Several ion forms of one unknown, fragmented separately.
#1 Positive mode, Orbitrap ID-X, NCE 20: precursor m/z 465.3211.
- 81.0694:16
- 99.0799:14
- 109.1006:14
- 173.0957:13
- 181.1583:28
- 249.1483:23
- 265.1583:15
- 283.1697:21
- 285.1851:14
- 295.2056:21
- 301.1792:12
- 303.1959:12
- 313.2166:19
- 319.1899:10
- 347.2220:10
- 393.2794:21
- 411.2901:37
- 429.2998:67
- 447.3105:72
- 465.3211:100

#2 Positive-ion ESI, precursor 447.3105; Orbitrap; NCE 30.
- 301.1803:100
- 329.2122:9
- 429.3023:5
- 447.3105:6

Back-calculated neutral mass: 464.3138 from 465.3211 as [M+H]+, 464.3138 from 447.3105 as [M+H-H2O]+.
- Neutral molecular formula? C27H44O6
- Major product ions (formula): from the [M+H]+ precursor, 447.3105 C27H43O5+, 429.2998 C27H41O4+, 411.2901 C27H39O3+, 249.1483 C15H21O3+, 181.1583 C12H21O+
- Compound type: Lipids and lipid-like molecules / Steroids and steroid derivatives
- SMILES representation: O=C1C=C2C(CCC3(C)C(C(C)(O)C(O)CCC(C)C)CCC23O)C2(C)CC(O)C(O)CC12
- What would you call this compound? Ponasterone A
